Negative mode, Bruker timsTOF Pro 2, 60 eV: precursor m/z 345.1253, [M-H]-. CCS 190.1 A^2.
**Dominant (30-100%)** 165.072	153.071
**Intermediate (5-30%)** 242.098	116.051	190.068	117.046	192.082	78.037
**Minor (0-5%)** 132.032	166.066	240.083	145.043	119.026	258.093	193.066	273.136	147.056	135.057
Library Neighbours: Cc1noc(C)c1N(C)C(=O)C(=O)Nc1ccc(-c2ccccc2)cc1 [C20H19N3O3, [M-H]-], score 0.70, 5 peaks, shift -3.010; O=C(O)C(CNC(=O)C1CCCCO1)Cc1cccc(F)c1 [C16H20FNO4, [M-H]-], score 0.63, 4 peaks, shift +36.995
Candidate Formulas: C15H24Cl2N4O (-0.4 ppm), C21H18N2O3 (+2.4 ppm), C17H22F3O2P (+4.7 ppm), C15H19N6O2P (+5.4 ppm), C14H15FN8O2 (+6.9 ppm); 80 CHNOPSFCl formulas within 10 ppm
Formula: C21H18N2O3
Fragments: 165.072 C13H9-; 153.071 C12H9-; 116.051 C8H6N-
Groups: carboxylic acid; amide; benzene ring; pyridine
Smiles: CN(Cc1ccccc1-c1ccccc1)C(=O)c1ccc(C(=O)O)cn1
